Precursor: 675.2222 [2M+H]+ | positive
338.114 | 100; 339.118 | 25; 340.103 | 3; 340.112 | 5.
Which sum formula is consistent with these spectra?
C13H18F3N3O2S
Elemental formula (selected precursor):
C26H37F6N6O4S2+
Instrument:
Bruker timsTOF Pro 2
Collision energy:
20 eV
Collision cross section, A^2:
247.8
